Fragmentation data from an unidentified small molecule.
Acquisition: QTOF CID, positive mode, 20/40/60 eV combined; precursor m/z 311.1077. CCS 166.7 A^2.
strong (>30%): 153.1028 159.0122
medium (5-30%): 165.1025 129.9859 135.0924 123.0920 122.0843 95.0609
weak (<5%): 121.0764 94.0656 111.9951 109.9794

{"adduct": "[M+H]+", "formula": "C14H16ClFN4O", "groups": "aniline nitrogen, pyridine, pyrazole, aryl fluoride, aryl chloride", "smiles": "Cn1cc(C2OCCC2CNc2ncc(Cl)cc2F)cn1"}
